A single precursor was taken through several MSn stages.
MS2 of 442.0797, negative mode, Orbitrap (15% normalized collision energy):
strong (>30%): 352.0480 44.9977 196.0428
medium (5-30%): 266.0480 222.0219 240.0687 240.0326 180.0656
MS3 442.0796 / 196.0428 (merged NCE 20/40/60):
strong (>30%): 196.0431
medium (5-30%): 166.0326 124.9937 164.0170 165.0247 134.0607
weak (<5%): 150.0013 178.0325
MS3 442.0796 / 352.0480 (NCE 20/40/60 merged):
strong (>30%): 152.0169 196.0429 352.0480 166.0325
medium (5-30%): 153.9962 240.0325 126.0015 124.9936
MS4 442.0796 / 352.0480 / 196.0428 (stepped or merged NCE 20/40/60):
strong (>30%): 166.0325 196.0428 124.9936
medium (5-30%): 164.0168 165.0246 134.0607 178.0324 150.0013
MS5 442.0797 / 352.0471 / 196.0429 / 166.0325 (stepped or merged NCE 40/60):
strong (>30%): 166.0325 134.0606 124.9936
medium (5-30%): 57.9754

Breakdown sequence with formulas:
C18H20NO10S-, minus C9H10O8 gives C9H10NO2S-
C18H20NO10S-, minus C3H6O3 gives C15H14NO7S-, minus C6H4O5 gives C9H10NO2S-
{"adduct": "[M+HCOO]-", "formula": "C17H19NO8S", "name": "Faropenem daloxate", "smiles": "Cc1oc(=O)oc1COC(=O)C1=C(C2CCCO2)SC2C(C(C)O)C(=O)N12"}
